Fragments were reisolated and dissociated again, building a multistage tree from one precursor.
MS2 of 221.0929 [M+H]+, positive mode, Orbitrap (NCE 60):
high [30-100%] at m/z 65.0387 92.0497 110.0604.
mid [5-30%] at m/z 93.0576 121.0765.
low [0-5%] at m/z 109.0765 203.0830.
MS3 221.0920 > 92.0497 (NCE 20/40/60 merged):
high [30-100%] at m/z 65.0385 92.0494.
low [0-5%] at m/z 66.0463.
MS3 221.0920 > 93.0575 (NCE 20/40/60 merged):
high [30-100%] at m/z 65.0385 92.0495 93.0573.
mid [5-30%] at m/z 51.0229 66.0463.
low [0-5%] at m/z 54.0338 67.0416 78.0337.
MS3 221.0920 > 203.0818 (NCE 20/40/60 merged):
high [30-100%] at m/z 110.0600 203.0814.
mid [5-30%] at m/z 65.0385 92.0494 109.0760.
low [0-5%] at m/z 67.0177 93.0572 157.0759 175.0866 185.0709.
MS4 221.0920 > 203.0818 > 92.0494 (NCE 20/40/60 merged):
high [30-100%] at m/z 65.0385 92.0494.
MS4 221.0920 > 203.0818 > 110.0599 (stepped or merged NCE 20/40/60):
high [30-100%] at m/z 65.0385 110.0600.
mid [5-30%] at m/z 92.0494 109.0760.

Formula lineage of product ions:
C11H13N2O3+ -(C5H7NO3)-> C6H6N+
C11H13N2O3+ -(C5H6NO3)-> C6H7N+
C11H13N2O3+ -(H2O)-> C11H11N2O2+ -(C5H5NO2)-> C6H6N+
C11H13N2O3+ -(H2O)-> C11H11N2O2+ -(C5H3NO)-> C6H8NO+
formula: C11H12N2O3
smiles: OC(=O)C1CC(=O)N(Cc2ccccn2)C1
